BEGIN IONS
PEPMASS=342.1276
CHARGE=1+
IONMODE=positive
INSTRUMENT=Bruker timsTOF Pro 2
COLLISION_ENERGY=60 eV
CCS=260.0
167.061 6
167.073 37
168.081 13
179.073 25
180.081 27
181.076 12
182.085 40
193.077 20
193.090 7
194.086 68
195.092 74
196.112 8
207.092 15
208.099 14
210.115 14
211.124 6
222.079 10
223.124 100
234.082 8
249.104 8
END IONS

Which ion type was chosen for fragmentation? [M+H]+
Neutral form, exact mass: 341.1198
What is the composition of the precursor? C18H20N3O2S+
Write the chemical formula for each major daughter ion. 223.124 C15H15N2+; 207.092 C14H11N2+; 195.092 C13H11N2+; 193.077 C13H9N2+; 182.085 C12H10N2+; 180.081 C13H10N+; 179.073 C13H9N+; 167.073 C12H9N+
Label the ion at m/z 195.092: C13H11N2+
Single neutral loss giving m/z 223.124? C3H5NO2S
Assigned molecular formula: C18H19N3O2S
How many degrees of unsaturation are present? 11
Which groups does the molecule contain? amide, thioether, benzene ring, indole
Q: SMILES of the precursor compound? CCn1c2ccccc2c2cc(NC(=O)CSCC(N)=O)ccc21
Can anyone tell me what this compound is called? 2-({[(9-ethyl-9H-carbazol-3-yl)carbamoyl]methyl}sulfanyl)acetamide
